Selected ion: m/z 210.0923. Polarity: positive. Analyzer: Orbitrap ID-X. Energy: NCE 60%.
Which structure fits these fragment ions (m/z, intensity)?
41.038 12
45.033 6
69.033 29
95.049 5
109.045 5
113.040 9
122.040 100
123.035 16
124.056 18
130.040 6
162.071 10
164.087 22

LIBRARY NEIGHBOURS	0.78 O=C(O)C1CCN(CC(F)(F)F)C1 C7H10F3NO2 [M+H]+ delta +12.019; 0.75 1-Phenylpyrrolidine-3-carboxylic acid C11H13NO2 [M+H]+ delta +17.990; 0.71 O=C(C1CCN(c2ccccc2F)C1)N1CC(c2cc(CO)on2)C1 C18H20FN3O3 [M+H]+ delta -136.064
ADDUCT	[M+H]+
NEUTRAL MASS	209.0852
FORMULA	C11H12FNO2
FRAGMENTS	164.087 C10H11FN+, 122.040 C7H5FN+, 69.033 C4H5O+
DIAGNOSTIC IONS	109.045 = fluorobenzyl
SMILES	O=C(O)C1CCN(c2ccccc2F)C1
